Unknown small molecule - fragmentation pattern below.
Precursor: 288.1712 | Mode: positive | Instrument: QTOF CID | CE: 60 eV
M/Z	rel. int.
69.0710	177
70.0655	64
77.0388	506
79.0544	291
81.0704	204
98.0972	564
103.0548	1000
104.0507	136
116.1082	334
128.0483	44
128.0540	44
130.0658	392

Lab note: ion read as [M+H]+, so M = 288.1712 - 1.0073 = 287.1639 Da.
Q: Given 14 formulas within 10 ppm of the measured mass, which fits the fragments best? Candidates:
C9H21N9S -0.5 ppm, 88%
C16H21N3O2 +1.9 ppm, 99%
C9H18FN9O +7.3 ppm, 87%
The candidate C16H21N3O2 wins on explained fragment intensity; error +1.9 ppm, RDBE 8.
Peak-by-peak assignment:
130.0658 C9H8N+, loss of C7H14N2O2
116.1082 C6H14NO+, loss of C10H8N2O
104.0507 C7H6N+, loss of C9H16N2O2
103.0548 C8H7+, loss of C8H15N3O2
98.0972 C6H12N+, loss of C10H10N2O2
81.0704 C6H9+, loss of C10H13N3O2
79.0544 C6H7+, loss of C10H15N3O2
77.0388 C6H5+, loss of C10H17N3O2; phenyl
69.0710 C5H9+, loss of C11H13N3O2
Substructures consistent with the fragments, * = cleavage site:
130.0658 *CCc1cccc(C#N)c1
116.1082 *N1CCC(CO)CC1
104.0507 *c1cccc(C#N)c1
103.0548 *CCc1cccc(*)c1
Formula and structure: C16H21N3O2; N#Cc1cccc(CCNC(=O)N2CCC(CO)CC2)c1
